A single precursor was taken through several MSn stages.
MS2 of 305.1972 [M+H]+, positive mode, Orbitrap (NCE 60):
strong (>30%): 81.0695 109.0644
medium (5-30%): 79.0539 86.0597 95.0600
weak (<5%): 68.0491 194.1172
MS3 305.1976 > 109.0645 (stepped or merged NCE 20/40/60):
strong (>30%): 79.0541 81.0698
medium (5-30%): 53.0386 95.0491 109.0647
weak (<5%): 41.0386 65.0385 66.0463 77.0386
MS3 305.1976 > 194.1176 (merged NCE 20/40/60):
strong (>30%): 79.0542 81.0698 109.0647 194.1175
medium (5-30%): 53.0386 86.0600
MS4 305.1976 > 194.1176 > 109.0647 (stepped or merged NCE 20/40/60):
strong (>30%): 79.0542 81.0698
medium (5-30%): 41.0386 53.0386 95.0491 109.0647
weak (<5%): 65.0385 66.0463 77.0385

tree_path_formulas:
C16H25N4O2+ -(C9H16N4O)-> C7H9O+
C16H25N4O2+ -(C5H9N3)-> C11H16NO2+ -(C4H7NO)-> C7H9O+
Elemental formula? C16H24N4O2. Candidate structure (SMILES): Cn1cnc(CNC(=O)C2CCCCC2N2CCCC2=O)c1. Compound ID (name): rac-(1R,2S)-N-[(1-methyl-1H-imidazol-4-yl)methyl]-2-(2-oxopyrrolidin-1-yl)cyclohexane-1-carboxamide.
